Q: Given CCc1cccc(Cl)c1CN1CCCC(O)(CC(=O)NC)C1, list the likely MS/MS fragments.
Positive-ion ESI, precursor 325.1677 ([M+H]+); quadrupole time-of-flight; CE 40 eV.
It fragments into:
91.0548 Th, 53 <C7H7+>; 96.0813 Th, 26 <C6H10N+>; 115.0549 Th, 180 <C9H7+>; 117.0704 Th, 322 <C9H9+>; 151.0315 Th, 107 <C9H8Cl+>; 153.0475 Th, 999 <C9H10Cl+>; 248.1211 Th, 84 <C15H19ClN+>; 307.1587 Th, 22 <C17H24ClN2O+>
